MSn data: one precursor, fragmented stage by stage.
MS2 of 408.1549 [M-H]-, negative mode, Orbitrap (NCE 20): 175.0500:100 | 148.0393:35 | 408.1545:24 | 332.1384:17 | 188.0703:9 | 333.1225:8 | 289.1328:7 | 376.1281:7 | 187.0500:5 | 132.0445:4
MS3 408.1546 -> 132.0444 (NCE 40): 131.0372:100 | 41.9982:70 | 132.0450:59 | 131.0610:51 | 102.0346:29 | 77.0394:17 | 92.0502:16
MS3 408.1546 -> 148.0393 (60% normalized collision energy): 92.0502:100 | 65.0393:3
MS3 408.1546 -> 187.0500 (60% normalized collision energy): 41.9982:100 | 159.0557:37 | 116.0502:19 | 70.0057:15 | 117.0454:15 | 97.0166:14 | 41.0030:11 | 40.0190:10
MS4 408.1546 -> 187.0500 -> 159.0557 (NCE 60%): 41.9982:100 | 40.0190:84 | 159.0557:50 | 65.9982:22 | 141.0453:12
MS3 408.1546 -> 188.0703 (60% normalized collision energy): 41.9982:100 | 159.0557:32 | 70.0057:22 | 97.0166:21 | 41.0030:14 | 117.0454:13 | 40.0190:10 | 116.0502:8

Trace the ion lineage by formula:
C22H22N3O5- -(C14H16N2O4)-> C8H6NO-
C22H22N3O5- -(C14H16N2O3)-> C8H6NO2-
C22H22N3O5- -(C12H15NO3)-> C10H7N2O2- -(CO)-> C9H7N2O-
C22H22N3O5- -(C11H12N2O3)-> C11H10NO2-
Give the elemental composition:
C22H23N3O5
Which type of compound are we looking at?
Amino acids, peptides, and analogues
Please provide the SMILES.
COC(=O)C(Cc1ccccc1)NC(=O)CCC1NC(=O)c2ccccc2NC1=O
